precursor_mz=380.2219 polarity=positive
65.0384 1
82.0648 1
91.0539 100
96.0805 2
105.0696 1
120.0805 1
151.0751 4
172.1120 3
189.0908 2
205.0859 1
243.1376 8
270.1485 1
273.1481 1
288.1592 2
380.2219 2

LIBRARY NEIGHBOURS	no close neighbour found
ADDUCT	[M+H]+
FORMULA	C24H29NO3
FRAGMENTS	243.1376 C16H19O2+; 151.0751 C9H11O2+; 91.0539 C7H7+
DIAGNOSTIC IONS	91.0539 = benzyl/tropylium
CLASS	Organoheterocyclic compounds > Piperidines > Benzylpiperidines
NAME	donepezil
SMILES	COc1cc2c(cc1OC)C(=O)C(CC1CCN(Cc3ccccc3)CC1)C2
INSTRUMENT	Orbitrap ID-X
COLLISION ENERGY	NCE 45
